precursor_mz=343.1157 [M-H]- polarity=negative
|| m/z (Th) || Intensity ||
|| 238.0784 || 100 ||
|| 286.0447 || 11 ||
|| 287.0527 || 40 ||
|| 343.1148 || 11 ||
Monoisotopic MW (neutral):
344.1228
Give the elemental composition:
C15H24N2O3S2
List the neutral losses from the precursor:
C4H8 (butene) to 287.0527
Which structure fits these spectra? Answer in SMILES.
CC(C)(C)S(=O)Cc1cccc(NS(=O)(=O)N2CCCC2)c1
Instrument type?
Bruker timsTOF Pro 2
CE:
20 eV
CCS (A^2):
180.1
